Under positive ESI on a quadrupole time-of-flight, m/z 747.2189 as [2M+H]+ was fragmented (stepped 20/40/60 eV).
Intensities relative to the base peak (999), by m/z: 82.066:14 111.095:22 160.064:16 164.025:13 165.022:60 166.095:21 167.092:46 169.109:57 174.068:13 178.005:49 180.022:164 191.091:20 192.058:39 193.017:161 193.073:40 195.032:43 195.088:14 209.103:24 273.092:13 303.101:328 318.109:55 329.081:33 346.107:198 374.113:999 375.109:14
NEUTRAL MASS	373.1054
FORMULA	C16H16ClN7O2
RDBE	12
SMILES	O=C(c1cn(-c2ccccc2Cl)nn1)N1CCCC(c2nc(=O)[nH][nH]2)C1
NAME	5-{1-[1-(2-chlorophenyl)-1H-1,2,3-triazole-4-carbonyl]piperidin-3-yl}-2,3-dihydro-1H-1,2,4-triazol-3-one
